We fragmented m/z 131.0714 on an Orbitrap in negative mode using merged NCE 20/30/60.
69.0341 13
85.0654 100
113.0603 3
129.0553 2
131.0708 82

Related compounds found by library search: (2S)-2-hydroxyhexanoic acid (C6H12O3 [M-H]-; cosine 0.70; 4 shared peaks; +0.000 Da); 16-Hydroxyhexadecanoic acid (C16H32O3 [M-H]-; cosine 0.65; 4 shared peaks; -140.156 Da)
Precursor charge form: [M-H]-
Which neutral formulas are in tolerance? C6H12O3 (+0.2 ppm)
Suggest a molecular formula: C6H12O3
Key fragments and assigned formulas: 113.0603 C6H9O2-, 85.0654 C5H9O-, 69.0341 C4H5O-
Q: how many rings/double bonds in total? 1
What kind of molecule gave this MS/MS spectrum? Fatty Acyls / Fatty acids and conjugates
functional_groups: carboxylic acid, alcohol
Enter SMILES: CC(C)CC(O)C(=O)O
Substance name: (R)-2-Hydroxy-4-methylpentanoic acid
What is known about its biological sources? Homo sapiens, Annona muricata
